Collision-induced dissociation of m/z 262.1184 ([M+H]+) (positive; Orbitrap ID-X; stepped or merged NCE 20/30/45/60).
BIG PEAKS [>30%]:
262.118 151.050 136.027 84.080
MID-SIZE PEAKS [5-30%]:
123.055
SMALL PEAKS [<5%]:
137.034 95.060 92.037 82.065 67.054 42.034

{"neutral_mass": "261.1113", "precursor_ion": "C13H16N3O3+", "formula": "C13H15N3O3", "groups": "imide; methoxy; urea; pyridine; pyrrolidine", "smiles": "COc1ncccc1N1C(=O)N2CCCC2(C)C1=O"}
